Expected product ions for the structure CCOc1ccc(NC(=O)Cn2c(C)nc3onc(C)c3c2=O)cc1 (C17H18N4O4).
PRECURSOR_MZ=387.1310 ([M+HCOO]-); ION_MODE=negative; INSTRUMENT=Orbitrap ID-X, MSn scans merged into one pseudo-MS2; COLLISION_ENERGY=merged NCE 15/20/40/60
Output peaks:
41.9984 (7, CNO-), 65.9985 (22), 107.0253 (4), 123.0201 (25), 132.0204 (5, C6H2N3O-), 133.0283 (7, C6H3N3O-), 161.0232 (3, C7H3N3O2-), 176.0467 (3, C8H6N3O2-), 177.0306 (36, C8H5N2O3-), 189.0179 (15, C8H3N3O3-), 204.0411 (100, C9H6N3O3-), 341.1242 (10, C17H17N4O4-)
